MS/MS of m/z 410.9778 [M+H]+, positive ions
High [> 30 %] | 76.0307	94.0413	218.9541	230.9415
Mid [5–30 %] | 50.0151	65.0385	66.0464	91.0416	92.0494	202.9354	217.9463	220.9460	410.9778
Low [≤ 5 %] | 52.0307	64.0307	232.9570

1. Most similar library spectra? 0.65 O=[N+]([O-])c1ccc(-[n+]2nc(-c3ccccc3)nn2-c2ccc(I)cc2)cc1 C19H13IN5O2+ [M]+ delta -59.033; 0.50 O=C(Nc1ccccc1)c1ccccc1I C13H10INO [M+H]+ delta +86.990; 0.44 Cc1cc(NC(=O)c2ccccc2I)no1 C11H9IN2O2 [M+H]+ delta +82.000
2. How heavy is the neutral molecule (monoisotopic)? 409.9698
3. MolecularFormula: C14H11IN4OS
4. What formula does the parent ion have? C14H12IN4OS+
5. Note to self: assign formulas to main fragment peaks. 218.9541 C6H6IN+; 217.9463 C6H5IN+; 202.9354 C6H4I+; 92.0494 C6H6N+; 76.0307 C6H4+
6. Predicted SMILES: CC(=O)c1nnc(-c2cccs2)n1Nc1ccc(I)cc1
7. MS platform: Orbitrap ID-X, MSn scans merged into one pseudo-MS2
8. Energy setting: merged NCE 20/30/40/60
